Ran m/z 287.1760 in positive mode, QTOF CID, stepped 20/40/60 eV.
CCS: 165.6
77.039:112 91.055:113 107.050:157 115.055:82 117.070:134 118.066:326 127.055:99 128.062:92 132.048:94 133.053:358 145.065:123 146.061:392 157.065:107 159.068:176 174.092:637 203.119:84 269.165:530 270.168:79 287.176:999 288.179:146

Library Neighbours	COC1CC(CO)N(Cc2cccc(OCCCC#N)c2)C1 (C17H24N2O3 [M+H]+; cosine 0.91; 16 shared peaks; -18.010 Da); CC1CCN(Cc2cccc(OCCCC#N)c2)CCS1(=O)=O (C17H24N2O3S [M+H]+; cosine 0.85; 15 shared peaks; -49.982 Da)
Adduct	[M+H]+
Formula	C17H22N2O2
Fragments	269.165 C17H21N2O+, 174.092 C11H12NO+, 146.061 C9H8NO+, 133.053 C8H7NO+, 118.066 C8H8N+
Smiles	N#CCCCOc1cccc(CN2CC(O)C3(CC3)C2)c1
